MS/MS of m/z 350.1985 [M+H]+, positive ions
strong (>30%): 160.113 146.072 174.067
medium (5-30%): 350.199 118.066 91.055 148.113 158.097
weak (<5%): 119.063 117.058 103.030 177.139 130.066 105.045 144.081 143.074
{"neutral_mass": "349.1903", "formula": "C20H23N5O", "precursor_ion": "C20H24N5O+", "groups": "amide; aniline nitrogen; nitrile; benzene ring; pyridine; pyrrolidine", "smiles": "CN(CC(=O)NCc1ccccc1N1CCCC1)c1ccc(C#N)cn1", "name": "2-[(5-cyanopyridin-2-yl)(methyl)amino]-N-{[2-(pyrrolidin-1-yl)phenyl]methyl}acetamide", "instrument": "Bruker timsTOF Pro 2", "collision_energy": "stepped 20/40/60 eV", "ccs": "180.2"}
